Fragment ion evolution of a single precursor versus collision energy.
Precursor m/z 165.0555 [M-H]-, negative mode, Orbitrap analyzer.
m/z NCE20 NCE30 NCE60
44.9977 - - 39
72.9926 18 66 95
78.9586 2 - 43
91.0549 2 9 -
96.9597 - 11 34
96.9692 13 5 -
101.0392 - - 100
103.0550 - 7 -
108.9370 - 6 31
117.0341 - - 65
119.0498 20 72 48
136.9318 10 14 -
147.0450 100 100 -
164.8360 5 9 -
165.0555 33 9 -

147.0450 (C9H7O2-) dominates at low energy and 101.0392 (C8H5-) at high energy.
1. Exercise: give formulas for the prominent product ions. 147.0450 C9H7O2-; 119.0498 C8H7O-; 101.0392 C8H5-; 72.9926 C2HO3-; 44.9977 CHO2-
2. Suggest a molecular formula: C9H10O3
3. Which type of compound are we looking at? Phenylpropanoids and polyketides > Phenylpropanoic acids
4. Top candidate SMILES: O=C(O)C(O)Cc1ccccc1
5. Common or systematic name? DL-3-Phenyllactic acid
